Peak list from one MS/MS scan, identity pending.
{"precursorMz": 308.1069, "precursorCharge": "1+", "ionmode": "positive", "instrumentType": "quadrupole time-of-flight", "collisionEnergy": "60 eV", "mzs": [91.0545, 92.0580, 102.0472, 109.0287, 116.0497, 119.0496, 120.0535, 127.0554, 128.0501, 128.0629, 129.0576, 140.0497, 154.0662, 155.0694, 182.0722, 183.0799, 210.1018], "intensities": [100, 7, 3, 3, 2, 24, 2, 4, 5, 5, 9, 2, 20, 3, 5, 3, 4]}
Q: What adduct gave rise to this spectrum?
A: [M+H]+
Q: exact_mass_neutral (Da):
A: 307.0991
Q: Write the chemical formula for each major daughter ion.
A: 210.1018 C13H12N3+, 182.0722 C11H8N3+, 119.0496 C8H7O+, 102.0472 C8H6+, 91.0545 C7H7+
Q: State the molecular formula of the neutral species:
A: C14H17N3O3S
Q: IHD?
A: 8
Q: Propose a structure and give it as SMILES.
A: Cc1ccccc1C(=O)Nc1ccn(CCS(C)(=O)=O)n1
Q: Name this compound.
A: N-[1-(2-methanesulfonylethyl)-1H-pyrazol-3-yl]-2-methylbenzamide
